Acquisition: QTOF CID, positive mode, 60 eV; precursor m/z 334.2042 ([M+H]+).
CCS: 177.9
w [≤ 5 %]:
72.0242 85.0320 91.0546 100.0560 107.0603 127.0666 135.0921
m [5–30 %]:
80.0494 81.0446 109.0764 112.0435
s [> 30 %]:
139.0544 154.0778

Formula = C17H24FN5O
Smiles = CCc1ncnc(NCC2CCCOC2c2cnn(CC)c2)c1F
